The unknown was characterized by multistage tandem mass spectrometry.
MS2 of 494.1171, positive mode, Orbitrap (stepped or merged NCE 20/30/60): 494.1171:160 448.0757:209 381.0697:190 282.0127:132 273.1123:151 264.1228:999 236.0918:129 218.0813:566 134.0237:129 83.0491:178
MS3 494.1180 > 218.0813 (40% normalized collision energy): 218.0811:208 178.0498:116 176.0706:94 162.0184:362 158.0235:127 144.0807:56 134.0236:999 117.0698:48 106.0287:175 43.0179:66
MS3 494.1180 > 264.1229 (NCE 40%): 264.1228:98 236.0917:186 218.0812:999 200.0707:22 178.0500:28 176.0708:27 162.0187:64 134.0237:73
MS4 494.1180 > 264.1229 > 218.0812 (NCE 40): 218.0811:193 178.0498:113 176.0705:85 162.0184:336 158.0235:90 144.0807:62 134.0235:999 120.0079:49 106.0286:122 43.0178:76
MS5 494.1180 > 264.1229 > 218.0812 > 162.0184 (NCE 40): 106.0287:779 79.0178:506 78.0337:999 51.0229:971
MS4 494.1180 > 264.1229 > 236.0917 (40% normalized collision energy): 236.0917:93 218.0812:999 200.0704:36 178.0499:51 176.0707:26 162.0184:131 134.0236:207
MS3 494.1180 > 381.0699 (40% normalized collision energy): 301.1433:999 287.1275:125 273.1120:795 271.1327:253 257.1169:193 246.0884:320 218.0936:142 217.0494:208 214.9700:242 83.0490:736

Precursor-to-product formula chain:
C23H29BrNO6+ -(C11H17BrO3)-> C12H12NO3+
C23H29BrNO6+ -(C9H11BrO2)-> C14H18NO4+ -(C2H6O)-> C12H12NO3+ -(C4H8)-> C8H4NO3+
C23H29BrNO6+ -(C9H11BrO2)-> C14H18NO4+ -(C2H4)-> C12H14NO4+
C23H29BrNO6+ -(C5H7NO2)-> C18H22BrO4+
ADDUCT	[M+H]+
FORMULA	C23H28BrNO6
SMILES	CC1(C)CC(=O)C2=C(C1)OC(N)=C(C(=O)OCC)C2c1cc(Br)c(OC)c(OCC)c1
